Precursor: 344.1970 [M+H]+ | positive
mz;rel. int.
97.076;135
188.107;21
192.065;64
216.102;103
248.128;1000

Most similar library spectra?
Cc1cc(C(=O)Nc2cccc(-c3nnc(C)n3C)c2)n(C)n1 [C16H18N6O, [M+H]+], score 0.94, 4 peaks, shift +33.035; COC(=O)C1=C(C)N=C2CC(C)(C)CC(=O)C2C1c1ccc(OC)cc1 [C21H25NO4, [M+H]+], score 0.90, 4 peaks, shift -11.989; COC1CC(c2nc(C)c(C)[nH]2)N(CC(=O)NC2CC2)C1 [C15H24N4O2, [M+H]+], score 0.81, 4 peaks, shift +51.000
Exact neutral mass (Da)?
343.1896
Which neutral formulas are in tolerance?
C19H25N3O3 (+0.4 ppm), C11H27ClFN7O2 (-0.5 ppm), C17H27F2N3S (+1.0 ppm), C11H29N5O5S (+2.3 ppm), C14H26ClN7O (+2.9 ppm); 21 CHNOPSFCl formulas within 5 ppm
Provide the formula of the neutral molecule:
C19H25N3O3
Product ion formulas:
248.128 C14H18NO3+; 216.102 C13H14NO2+; 192.065 C10H10NO3+; 97.076 C5H9N2+
What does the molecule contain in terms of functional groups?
ester; ketone; methoxy; pyrazole
Putative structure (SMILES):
COC(=O)C1=C(C)NC2=C(C(=O)CC(C)(C)C2)C1c1cnn(C)c1C
Annotated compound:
methyl 4-(1,5-dimethyl-1H-pyrazol-4-yl)-2,7,7-trimethyl-5-oxo-1,4,5,6,7,8-hexahydro-3-quinolinecarboxylate
MS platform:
Orbitrap ID-X
CE:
NCE 45%
